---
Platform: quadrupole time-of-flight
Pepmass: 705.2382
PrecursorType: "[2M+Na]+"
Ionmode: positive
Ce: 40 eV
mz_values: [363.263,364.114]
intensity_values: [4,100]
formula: C17H18F3NO3
